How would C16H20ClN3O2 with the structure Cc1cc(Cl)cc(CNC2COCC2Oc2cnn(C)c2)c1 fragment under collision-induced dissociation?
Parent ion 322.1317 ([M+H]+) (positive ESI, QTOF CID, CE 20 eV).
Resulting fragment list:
86.0605:3 114.0557:6 139.0317:88 157.0975:3 219.0686:5 237.0793:17 263.0949:5 322.1323:100
